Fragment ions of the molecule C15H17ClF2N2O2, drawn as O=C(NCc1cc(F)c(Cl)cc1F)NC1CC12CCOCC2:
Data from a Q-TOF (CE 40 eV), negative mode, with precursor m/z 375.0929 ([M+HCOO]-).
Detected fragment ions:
281.087 3
273.103 16
223.130 2
201.987 22
181.983 13
171.999 3
151.089 11
146.982 100
140.032 6
126.976 3
Ion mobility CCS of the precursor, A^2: 183.9
